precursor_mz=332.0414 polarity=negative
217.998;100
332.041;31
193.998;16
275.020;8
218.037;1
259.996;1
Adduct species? [M-H]-. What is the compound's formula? C13H11ClF3N3O2. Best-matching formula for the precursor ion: C13H10ClF3N3O2-. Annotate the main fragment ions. 193.998 C7H4ClF3N-. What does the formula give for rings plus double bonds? 8. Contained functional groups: aniline nitrogen; benzene ring; pyrimidine; trifluoromethyl; aryl chloride. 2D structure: Cn1c(Nc2ccc(Cl)c(C(F)(F)F)c2)cc(=O)n(C)c1=O. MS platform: Orbitrap ID-X. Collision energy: NCE 45.
